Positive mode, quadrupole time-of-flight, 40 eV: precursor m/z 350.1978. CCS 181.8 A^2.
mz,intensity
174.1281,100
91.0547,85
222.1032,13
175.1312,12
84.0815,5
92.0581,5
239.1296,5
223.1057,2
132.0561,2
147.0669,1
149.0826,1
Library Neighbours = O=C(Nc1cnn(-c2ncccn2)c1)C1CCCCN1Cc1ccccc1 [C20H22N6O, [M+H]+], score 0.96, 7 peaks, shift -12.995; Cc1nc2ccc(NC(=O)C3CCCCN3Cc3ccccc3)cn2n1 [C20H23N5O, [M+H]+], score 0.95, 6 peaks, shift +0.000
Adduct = [M+H]+
Neutral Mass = 349.1903
Candidate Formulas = C20H23N5O (+0.8 ppm), C14H25F2N5O3 (-5.8 ppm), C14H27F4NO4 (+8.3 ppm); 31 CHNOPSFCl formulas within 10 ppm
Formula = C20H23N5O
Fragments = 174.1281 C12H16N+; 91.0547 C7H7+; 84.0815 C5H10N+
Diagnostic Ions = 91.0547 = benzyl/tropylium; 84.0815 = tetrahydropyridinium (piperidine type)
Groups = amide; tertiary amine; benzene ring; pyridine; piperidine; imidazole
Smiles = O=C(NCc1nc2cccnc2[nH]1)C1CCCCN1Cc1ccccc1
